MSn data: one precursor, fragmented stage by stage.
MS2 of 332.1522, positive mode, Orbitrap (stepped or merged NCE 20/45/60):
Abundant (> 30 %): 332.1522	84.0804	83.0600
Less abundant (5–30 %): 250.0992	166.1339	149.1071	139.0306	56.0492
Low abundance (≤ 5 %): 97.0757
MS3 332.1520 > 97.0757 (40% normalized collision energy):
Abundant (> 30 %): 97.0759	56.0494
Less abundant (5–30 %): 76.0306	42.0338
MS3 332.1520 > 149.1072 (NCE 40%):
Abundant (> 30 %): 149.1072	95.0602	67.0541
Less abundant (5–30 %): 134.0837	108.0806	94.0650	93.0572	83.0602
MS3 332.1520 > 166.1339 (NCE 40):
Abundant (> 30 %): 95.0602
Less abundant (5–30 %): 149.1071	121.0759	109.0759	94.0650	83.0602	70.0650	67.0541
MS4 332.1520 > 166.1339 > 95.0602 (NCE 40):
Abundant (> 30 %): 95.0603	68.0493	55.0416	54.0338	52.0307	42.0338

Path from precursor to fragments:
C18H23ClN3O+ -(C13H14ClNO)-> C5H9N2+
C18H23ClN3O+ -(C9H10ClNO)-> C9H13N2+
C18H23ClN3O+ -(C9H7ClO)-> C9H16N3+ -(C4H9N)-> C5H7N2+
- Precursor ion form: [M+H]+
- What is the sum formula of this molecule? C18H22ClN3O
- Output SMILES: Cn1nccc1C1CCCCN1C(=O)CCc1cccc(Cl)c1
